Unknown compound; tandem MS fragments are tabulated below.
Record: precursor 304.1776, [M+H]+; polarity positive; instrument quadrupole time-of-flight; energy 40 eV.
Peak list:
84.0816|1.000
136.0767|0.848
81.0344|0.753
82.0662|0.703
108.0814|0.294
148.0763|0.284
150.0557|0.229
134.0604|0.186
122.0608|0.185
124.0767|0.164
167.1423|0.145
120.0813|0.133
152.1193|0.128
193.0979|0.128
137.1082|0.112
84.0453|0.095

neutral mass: 303.1695
precursor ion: C15H22N5O2+
fragments: 84.0816 C5H10N+; 82.0662 C5H8N+; 81.0344 C5H5O+
diagnostic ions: 84.0816 = tetrahydropyridinium (piperidine type)
formula: C15H21N5O2
rdbe: 8
groups: amide, secondary amine, piperidine, furan
smiles: Cc1c(C(=O)N(C)Cc2ccco2)nnn1C1CCNCC1
name: N-[(furan-2-yl)methyl]-N,5-dimethyl-1-(piperidin-4-yl)-1H-1,2,3-triazole-4-carboxamide
